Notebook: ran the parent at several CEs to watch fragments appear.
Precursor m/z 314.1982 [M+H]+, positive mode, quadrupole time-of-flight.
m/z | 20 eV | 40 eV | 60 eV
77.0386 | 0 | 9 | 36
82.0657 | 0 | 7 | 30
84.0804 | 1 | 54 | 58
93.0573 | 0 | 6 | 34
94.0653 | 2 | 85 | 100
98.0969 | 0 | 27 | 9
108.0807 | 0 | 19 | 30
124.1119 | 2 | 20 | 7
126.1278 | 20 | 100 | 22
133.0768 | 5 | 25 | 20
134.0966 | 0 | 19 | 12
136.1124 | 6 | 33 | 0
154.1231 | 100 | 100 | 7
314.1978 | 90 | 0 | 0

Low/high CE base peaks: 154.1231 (C9H16NO+) / 94.0653 (C6H8N+).
- Interpreted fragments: 154.1231 C9H16NO+; 136.1124 C9H14N+; 134.0966 C9H12N+; 133.0768 C8H9N2+; 126.1278 C8H16N+; 124.1119 C8H14N+; 108.0807 C7H10N+; 98.0969 C6H12N+
- Suggest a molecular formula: C17H23N5O
- SMILES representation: CCCN1CCC(C(=O)Nc2ccccc2-n2ccnn2)CC1
